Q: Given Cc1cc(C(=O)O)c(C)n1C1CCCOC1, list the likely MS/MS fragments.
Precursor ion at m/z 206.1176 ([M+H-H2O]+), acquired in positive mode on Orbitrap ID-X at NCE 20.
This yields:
43.018 : 47,
57.070 : 52,
67.054 : 100,
85.064 : 117,
122.060 : 227,
206.118 : 999
